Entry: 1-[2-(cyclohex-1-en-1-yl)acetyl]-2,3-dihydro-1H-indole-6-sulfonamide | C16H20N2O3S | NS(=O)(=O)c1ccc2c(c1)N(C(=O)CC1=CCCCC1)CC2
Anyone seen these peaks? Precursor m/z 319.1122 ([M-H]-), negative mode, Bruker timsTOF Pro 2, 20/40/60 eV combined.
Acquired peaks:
High: 197.039; 319.113
Mid: 79.981; 117.058; 133.078; 181.019; 195.023
Low: 131.061
